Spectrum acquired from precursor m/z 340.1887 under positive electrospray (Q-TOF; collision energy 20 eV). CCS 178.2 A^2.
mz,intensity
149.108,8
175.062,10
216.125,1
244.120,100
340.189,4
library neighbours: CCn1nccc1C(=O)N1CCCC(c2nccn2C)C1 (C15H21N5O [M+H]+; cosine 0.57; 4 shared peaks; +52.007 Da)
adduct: [M+H]+
formula: C17H21N7O
smiles: n1c(C)c(C2CCCN2C(=O)c2nc3nc(C)cc(C)n3n2)cn1C
